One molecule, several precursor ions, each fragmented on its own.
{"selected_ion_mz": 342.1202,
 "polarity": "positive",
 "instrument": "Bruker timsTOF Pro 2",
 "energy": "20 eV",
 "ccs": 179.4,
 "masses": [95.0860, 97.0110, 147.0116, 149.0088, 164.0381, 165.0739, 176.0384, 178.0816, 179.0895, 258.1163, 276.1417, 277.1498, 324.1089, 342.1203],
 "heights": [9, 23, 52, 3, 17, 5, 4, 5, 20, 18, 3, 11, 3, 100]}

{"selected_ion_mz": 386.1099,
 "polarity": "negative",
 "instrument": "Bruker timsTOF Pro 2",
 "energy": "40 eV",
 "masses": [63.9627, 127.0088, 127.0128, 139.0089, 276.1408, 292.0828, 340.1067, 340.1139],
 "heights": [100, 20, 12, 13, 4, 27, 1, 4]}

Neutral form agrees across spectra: 341.1129 from 342.1202 as [M+H]+, 341.1117 from 386.1099 as [M+HCOO]-.
Give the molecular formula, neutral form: C16H23NO3S2. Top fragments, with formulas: from the [M+HCOO]- precursor, 276.1408 C16H22NOS-, 63.9627 O2S-. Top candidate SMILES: O=C(CC1CS(=O)(=O)C1)NCC1(c2cccs2)CCCCC1. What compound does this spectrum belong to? 2-(1,1-dioxo-1lambda6-thietan-3-yl)-N-{[1-(thiophen-2-yl)cyclohexyl]methyl}acetamide.
